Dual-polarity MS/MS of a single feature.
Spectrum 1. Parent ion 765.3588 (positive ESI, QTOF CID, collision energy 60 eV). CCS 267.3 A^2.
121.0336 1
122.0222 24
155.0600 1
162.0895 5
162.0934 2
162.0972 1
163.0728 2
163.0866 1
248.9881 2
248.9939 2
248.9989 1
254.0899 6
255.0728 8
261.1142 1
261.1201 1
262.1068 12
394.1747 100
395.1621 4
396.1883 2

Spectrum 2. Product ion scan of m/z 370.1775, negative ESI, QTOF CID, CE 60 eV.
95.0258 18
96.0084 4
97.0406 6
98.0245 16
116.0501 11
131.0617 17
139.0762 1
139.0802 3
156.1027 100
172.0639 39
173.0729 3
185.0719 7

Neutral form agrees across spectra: 371.1848 from 765.3588 as [2M+Na]+, 371.1848 from 370.1775 as [M-H]-.
Q: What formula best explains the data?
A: C20H25N3O4
Q: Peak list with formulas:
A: from the [M-H]- precursor, 172.0639 C10H8N2O-, 156.1027 C8H14NO2-, 131.0617 C8H7N2-, 98.0245 C4H4NO2-, 95.0258 C4H3N2O-
Q: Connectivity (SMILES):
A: Cc1ccc(-c2noc(CCC(=O)NC3CCCCCC3C(=O)O)n2)cc1
